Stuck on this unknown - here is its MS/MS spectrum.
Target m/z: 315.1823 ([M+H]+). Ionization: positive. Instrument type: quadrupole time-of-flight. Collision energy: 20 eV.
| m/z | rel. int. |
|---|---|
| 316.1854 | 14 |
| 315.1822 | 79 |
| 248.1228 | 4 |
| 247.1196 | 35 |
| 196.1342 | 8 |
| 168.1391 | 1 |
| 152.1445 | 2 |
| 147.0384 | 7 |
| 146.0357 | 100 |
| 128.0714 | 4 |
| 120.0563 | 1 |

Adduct [M+H]+ -> M = 315.1823 - 1.0073 = 314.1750 Da
Within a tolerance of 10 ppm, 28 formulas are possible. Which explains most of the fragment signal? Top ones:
C10H22N10S +0.2 ppm, 83%
C14H23FN4O3 -1.3 ppm, 86%
C17H22N4O2 +2.4 ppm, 86%
C15H27N2O3P -2.9 ppm, 86%
C16H27ClN2O2 -3.4 ppm, 86%
Candidate C17H22N4O2 preferred (+2.4 ppm, RDBE 9); candidates such as C14H23FN4O3 achieve the same coverage only with more heteroatom kinds.
Peak-by-peak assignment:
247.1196 C12H15N4O2+, loss of C5H8
196.1342 C11H18NO2+, loss of C6H5N3
146.0357 C7H4N3O+, loss of C10H19NO
128.0714 C6H10NO2+, loss of C11H13N3
These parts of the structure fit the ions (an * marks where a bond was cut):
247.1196 *N(CC1CCCO1)C(=O)c1cnn2ncccc12
196.1342 *C(=O)N(CC1CCCO1)C1CCCC1
146.0357 *C(=O)c1cnn2ncccc12
128.0714 *C(=O)N(*)CC1CCCO1
What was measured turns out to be O=C(c1cnn2ncccc12)N(CC1CCCO1)C1CCCC1, i.e. C17H22N4O2.
